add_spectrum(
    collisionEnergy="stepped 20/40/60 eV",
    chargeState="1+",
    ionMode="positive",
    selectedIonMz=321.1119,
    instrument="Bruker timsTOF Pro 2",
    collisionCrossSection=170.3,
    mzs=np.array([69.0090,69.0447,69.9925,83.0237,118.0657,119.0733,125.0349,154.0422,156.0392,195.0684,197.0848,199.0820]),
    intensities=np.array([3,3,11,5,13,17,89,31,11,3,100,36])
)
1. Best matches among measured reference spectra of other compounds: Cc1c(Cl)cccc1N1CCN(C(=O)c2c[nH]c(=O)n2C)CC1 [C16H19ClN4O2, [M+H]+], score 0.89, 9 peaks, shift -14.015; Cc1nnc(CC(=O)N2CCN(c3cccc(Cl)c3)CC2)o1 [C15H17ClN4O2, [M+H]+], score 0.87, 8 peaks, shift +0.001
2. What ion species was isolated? [M+H]+
3. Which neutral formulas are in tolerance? C8H16F4N6OS (+1.2 ppm), C15H17ClN4O2 (+1.9 ppm), C13H16N6O2S (-2.9 ppm); 69 CHNOPSFCl formulas within 10 ppm
4. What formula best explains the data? C15H17ClN4O2
5. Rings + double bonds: 9
6. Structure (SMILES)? Cc1cc(NC(=O)N2CCN(c3cccc(Cl)c3)CC2)no1
